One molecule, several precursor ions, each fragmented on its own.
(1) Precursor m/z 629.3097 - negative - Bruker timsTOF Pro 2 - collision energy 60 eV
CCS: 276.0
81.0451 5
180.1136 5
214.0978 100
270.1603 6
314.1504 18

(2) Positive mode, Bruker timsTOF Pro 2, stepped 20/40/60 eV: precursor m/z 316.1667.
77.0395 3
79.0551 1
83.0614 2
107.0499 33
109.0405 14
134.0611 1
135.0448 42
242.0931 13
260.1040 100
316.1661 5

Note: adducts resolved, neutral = 315.1585 from 629.3097 as [2M-H]-, 315.1594 from 316.1667 as [M+H]+.
Q: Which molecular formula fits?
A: C17H21N3O3
Q: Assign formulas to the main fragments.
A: from the [M+H]+ precursor, 260.1040 C13H14N3O3+, 242.0931 C13H12N3O2+, 135.0448 C8H7O2+, 109.0405 C5H5N2O+, 107.0499 C7H7O+
Q: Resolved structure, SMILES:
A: Cc1nn(C(C)(C)C)cc1C(=O)NCc1ccc(C(=O)O)cc1
